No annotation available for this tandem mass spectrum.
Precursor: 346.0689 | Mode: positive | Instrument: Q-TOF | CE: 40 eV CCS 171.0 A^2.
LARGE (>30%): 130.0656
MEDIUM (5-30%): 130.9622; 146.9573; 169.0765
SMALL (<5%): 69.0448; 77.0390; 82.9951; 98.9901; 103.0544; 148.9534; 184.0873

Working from [M+H]+: M = 346.0689 - 1.0073 = 345.0616 Da.
Only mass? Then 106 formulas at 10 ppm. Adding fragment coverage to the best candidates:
C13H16FN3O3S2 -0.3 ppm, 100%
C14H20NO3PS2 -1.7 ppm, 99%
C8H17ClFN7OS2 +2.2 ppm, 99%
C15H20ClNO2S2 -2.2 ppm, 99%
C16H15N3O2S2 +3.1 ppm, 100%
Tied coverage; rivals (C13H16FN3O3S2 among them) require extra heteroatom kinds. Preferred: C16H15N3O2S2, +3.1 ppm, RDBE 11.
So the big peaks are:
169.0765 C11H9N2+, loss of C5H7NO2S2
146.9573 C4H3O2S2+, loss of C12H13N3
130.9622 C4H3OS2+, loss of C12H13N3O
130.0656 C9H8N+, loss of C7H8N2O2S2
Substructure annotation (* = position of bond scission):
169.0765 *c1ccccc1CC(*)n1ccnc1
146.9573 *S(=O)(=O)c1cccs1
130.0656 *C1Cc2ccccc2N(*)C1
The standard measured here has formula C16H15N3O2S2 and structure O=S(=O)(c1cccs1)N1CC(n2ccnc2)Cc2ccccc21.
